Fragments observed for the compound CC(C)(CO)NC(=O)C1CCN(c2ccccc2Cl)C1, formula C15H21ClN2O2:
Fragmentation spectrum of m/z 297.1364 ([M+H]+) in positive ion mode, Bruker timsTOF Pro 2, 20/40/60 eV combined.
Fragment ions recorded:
[110.9997,14]
[130.0655,4]
[138.0109,31]
[140.0266,8]
[178.0424,9]
[180.0581,74]
[207.0693,21]
[208.0549,25]
[225.0800,11]
[226.0661,10]
[279.1266,25]
[297.1368,100]
